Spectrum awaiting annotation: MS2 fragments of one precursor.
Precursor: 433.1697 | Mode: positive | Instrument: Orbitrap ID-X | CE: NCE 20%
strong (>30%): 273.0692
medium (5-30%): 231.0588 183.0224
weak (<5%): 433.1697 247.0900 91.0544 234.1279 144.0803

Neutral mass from [M+H]+: 433.1697 - 1.0073 = 432.1624 Da.
Mass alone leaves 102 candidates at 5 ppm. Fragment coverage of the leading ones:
C11H23F3N10O3S -0.7 ppm, 100%
C24H24N4O2S +1.0 ppm, 100%
C21H25FN4O3S -1.7 ppm, 100%
Rather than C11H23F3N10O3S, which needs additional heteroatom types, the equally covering C24H24N4O2S is selected (+1.0 ppm, RDBE 15).
Given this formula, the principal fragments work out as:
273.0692 C14H13N2O2S+, loss of C10H12N2
247.0900 C13H15N2OS+, loss of C11H10N2O
231.0588 C12H11N2OS+, loss of C12H14N2O
183.0224 C7H7N2O2S+, loss of C17H18N2
The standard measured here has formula C24H24N4O2S and structure c1(CN(C(C)=O)c2nc(C)c(C(=O)NCCc3c[nH]c4ccccc34)s2)ccccc1.
Chemical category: Indoles
